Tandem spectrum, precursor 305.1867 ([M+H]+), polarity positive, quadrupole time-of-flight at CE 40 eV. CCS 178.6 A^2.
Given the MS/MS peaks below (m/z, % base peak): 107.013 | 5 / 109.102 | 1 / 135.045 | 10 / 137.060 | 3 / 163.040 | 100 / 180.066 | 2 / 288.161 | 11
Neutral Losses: H3N (ammonia) to 288.161
Formula: C17H24N2O3
Rdbe: 7
Smiles: NCC(NC(=O)c1ccc2c(c1)OCCO2)C1CCCCC1
Name: N-(2-amino-1-cyclohexylethyl)-2,3-dihydro-1,4-benzodioxine-6-carboxamide
